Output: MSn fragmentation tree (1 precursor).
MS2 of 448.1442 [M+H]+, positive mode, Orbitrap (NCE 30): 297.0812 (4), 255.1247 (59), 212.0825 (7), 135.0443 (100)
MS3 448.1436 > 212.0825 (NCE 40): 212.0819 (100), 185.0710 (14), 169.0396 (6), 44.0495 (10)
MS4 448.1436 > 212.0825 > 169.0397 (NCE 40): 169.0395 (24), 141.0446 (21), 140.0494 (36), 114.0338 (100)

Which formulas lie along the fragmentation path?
C23H22N5O3S+ -(C11H12N2O2S)-> C12H10N3O+ -(C2H5N)-> C10H5N2O+
Formula	C23H21N5O3S
Class	Diazinanes / Piperazines
Smiles	S=C(NCc1ccc2c(c1)OCO2)N1CCN(c2ncnc3c2oc2ccccc23)CC1
Name	Amuvatinib
